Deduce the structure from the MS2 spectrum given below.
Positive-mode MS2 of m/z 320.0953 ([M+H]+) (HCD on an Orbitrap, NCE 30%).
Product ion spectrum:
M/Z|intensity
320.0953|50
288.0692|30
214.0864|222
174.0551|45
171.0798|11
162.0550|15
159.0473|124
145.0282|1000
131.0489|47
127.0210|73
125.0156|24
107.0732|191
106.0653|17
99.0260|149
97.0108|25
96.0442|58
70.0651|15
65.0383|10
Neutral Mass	319.0878
Precursor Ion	C16H18NO4S+
Fragments	214.0864 C13H12NO2+, 174.0551 C10H8NO2+, 159.0473 C7H11O2S+, 145.0282 C9H5O2+, 127.0210 C6H7OS+, 99.0260 C5H7S+, 96.0442 C5H6NO+
Formula	C16H17NO4S
Rdbe	9
Groups	ester, amide, methoxy, thioether, benzene ring, pyrrolidine, furan
Smiles	COC(=O)CSC1CCN(C(=O)c2cc3ccccc3o2)C1
